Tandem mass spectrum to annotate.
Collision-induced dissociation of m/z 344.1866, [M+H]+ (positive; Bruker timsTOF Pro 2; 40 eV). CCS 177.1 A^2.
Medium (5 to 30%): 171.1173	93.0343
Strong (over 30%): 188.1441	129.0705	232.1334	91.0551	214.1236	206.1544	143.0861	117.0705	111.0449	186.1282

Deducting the [M+H]+ adduct from the precursor gives 344.1866 - 1.0073 = 343.1793 Da.
38 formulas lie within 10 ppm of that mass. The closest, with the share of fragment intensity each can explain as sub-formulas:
C13H25N7O2S +0.8 ppm, 91%
C20H25NO4 +2.8 ppm, 100%
C18H22FN5O -4.4 ppm, 95%
C14H26N5O3P +5.8 ppm, 91%
C13H22FN7O3 +7.3 ppm, 100%
Fragment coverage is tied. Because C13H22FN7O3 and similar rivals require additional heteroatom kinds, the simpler C20H25NO4 is chosen (+2.8 ppm; RDBE 9).
Product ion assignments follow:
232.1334 C14H18NO2+, loss of C6H8O2
214.1236 C14H16NO+, loss of C6H10O3
206.1544 C13H20NO+, loss of C7H6O3
188.1441 C13H18N+, loss of C7H8O4
143.0861 C11H11+, loss of C9H15NO4
129.0705 C10H9+, loss of C10H17NO4
91.0551 C7H7+, loss of C13H19NO4; benzyl/tropylium
Substructure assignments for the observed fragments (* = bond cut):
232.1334 *C(=O)N1CCCC(CO)(Cc2ccccc2)C1
214.1236 *CC1(Cc2ccccc2)CCCN(C(*)=O)C1
206.1544 *N1CCCC(CO)(Cc2ccccc2)C1
188.1441 *CC1(Cc2ccccc2)CCCN(*)C1
In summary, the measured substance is O=C(O)C1(C(=O)N2CCCC(CO)(Cc3ccccc3)C2)CC=CC1, of composition C20H25NO4.
